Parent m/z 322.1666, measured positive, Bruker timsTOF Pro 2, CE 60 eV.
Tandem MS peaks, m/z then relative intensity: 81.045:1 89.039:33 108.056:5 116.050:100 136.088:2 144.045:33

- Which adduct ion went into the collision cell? [M+H]+
- How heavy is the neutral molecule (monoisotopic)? 321.1590
- Any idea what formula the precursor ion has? C18H20N5O+
- Mass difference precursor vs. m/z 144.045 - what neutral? C9H14N4
- Determine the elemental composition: C18H19N5O
- Title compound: 2-{3-[4-(pyridazin-3-yl)-1,4-diazepane-1-carbonyl]phenyl}acetonitrile
- SMILES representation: N#CCc1cccc(C(=O)N2CCCN(c3cccnn3)CC2)c1
